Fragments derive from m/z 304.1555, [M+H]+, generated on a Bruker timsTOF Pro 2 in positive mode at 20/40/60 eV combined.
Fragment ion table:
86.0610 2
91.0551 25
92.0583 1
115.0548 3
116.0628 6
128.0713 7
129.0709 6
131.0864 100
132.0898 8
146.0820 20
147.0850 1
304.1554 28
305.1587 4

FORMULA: C17H21NO4
SMILES: C1CCC(C(=O)N2CCOC(CC(=O)O)C2)c2ccccc21
NAME: 2-[4-(1,2,3,4-tetrahydronaphthalene-1-carbonyl)morpholin-2-yl]acetic acid
